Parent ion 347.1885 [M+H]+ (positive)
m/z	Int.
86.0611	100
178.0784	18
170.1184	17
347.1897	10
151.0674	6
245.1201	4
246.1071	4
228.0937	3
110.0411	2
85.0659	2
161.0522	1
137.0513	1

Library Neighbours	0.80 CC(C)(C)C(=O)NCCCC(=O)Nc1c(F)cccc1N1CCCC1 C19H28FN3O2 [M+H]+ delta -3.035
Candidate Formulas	C11H23FN10S (+0.1 ppm), C18H23FN4O2 (+2.1 ppm), C13H23F5N4O (+5.8 ppm), C13H26N6O3S (+7.3 ppm); 46 CHNOPSFCl formulas within 10 ppm
Formula	C18H23FN4O2
Precursor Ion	C18H24FN4O2+
Smiles	CC(C)(C)C(=O)NCCCC(=O)Nc1cc(F)ccc1-n1cccn1
Instrument	Bruker timsTOF Pro 2
Collision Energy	stepped 20/40/60 eV
Ccs	183.4
